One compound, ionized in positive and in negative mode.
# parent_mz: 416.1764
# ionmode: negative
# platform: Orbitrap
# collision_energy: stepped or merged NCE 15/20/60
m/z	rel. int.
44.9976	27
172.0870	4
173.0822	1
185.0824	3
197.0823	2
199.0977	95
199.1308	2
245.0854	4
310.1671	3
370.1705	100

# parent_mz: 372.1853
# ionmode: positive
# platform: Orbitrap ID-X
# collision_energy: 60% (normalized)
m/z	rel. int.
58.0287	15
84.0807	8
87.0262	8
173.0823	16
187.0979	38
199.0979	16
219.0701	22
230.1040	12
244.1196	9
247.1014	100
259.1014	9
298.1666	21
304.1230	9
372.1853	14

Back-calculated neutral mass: 371.1782 from 416.1764 as [M+HCOO]-, 371.1780 from 372.1853 as [M+H]+.
{"formula": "C19H25N5OS", "fragments": "from the [M+HCOO]- precursor, 370.1705 C19H24N5OS-; 310.1671 C17H20N5O-; 185.0824 C10H9N4-", "smiles": "c1cnc(N2CCSCC2)cc1-c1nccn1CC(=O)NC1CCCC1"}
